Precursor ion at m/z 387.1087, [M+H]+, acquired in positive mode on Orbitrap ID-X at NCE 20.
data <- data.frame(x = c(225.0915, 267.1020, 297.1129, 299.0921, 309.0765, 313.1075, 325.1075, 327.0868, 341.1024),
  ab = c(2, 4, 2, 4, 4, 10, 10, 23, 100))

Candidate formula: C20H18O8
SMILES: COc1c(C2=CC(=O)CC(OC)C(=O)O2)cc(O)c(-c2ccc(O)cc2)c1O
